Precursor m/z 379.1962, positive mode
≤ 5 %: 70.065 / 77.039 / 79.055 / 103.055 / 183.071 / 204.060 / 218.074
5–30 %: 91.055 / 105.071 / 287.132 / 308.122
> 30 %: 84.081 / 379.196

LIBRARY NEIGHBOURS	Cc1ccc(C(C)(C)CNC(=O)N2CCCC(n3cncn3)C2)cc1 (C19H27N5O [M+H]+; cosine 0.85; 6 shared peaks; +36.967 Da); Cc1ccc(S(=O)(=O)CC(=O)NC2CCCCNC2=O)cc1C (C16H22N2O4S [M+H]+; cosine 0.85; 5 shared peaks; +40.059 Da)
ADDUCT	[M+H]+
NEUTRAL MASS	378.1878
FORMULA	C22H26N4S
PRECURSOR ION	C22H27N4S+
FRAGMENTS	308.122 C18H18N3S+; 287.132 C15H19N4S+; 204.060 C10H10N3S+; 105.071 C8H9+; 91.055 C7H7+; 84.081 C5H10N+
NEUTRAL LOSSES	C4H9N (pyrrolidine) to 308.122, C7H8 (toluene) to 287.132
SMILES	c1ccc(CCSc2nnc(CN3CCCC3)n2Cc2ccccc2)cc1
INSTRUMENT	Bruker timsTOF Pro 2
COLLISION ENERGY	20/40/60 eV combined
CCS	190.1
